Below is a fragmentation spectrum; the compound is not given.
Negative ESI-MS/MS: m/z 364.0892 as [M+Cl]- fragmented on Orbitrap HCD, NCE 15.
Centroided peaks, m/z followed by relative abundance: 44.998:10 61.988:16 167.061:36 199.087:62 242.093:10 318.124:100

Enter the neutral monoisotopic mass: 329.1198
Best-matching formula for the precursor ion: C17H19ClN3O2S-
Product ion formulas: 242.093 C13H12N3O2-, 199.087 C12H11N2O-
Fragment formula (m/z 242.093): C13H12N3O2-
Assign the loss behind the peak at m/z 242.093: C4H7ClS
Predicted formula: C17H19N3O2S
Number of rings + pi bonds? 10
What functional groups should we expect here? amide, thioether, pyridine
In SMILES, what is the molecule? C1SCCC1Oc1ccc(C(=O)NCCc2ccncc2)cn1
